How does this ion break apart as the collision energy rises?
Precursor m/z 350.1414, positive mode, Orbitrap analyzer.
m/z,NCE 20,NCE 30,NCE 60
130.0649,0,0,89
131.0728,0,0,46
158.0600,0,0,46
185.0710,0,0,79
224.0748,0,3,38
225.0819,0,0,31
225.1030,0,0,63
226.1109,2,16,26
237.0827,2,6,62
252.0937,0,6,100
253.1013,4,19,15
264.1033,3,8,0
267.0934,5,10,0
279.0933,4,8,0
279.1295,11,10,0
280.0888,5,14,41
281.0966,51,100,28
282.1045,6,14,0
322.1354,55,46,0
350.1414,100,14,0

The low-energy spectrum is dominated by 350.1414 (C19H17FN5O+), the high-energy spectrum by 252.0937 (C15H11FN3+).
Which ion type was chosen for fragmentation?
[M+H]+
Molecular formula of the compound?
C19H16FN5O
Name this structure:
CFMTI
Compound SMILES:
Cc1c(-c2ccc3c(c2)CN(C2CC2)C3=O)nnn1-c1cccnc1F
